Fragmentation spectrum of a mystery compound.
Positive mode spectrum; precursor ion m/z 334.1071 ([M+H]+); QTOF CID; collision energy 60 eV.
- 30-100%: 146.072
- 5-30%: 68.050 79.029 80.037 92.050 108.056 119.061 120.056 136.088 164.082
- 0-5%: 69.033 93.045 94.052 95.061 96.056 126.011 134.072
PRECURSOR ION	C15H17ClN5O2+
FORMULA	C15H16ClN5O2
SMILES	OC1CC(C(=O)NCc2ccc(Cl)cn2)N(c2ccncn2)C1
